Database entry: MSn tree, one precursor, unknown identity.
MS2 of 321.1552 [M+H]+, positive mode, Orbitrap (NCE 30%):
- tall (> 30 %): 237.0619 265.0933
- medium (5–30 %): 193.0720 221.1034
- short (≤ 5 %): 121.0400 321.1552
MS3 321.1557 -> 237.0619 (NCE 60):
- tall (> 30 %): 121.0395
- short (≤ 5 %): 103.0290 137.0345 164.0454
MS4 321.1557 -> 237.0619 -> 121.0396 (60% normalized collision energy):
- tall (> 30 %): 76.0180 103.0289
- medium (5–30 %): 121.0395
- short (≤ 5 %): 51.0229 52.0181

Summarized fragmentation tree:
C15H21N4O4+ -(C6H12)-> C9H9N4O4+
Give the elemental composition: C15H20N4O4. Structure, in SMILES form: CCOc1ccc(-c2noc(CNC(=O)OC(C)(C)C)n2)cn1.
